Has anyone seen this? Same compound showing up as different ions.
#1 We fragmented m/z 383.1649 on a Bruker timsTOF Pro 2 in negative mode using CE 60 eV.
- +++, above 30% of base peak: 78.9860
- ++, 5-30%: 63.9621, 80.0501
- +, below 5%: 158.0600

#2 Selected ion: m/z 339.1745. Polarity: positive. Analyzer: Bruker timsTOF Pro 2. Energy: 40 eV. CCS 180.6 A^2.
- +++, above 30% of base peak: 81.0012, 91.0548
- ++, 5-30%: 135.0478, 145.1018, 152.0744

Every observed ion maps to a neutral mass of 338.1667 from 383.1649 as [M+HCOO]-; 338.1672 from 339.1745 as [M+H]+.
1. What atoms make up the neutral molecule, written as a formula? C17H26N2O3S
2. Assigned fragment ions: from the [M+H]+ precursor, 152.0744 C5H14NO2S+; 145.1018 C11H13+; 135.0478 C5H11O2S+; 91.0548 C7H7+; 81.0012 CH5O2S+
3. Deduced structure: c1(C(NC(=O)NC(C)CCS(C)(=O)=O)C2CCC2)ccccc1
4. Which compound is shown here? 1-[cyclobutyl(phenyl)methyl]-3-(4-methanesulfonylbutan-2-yl)urea
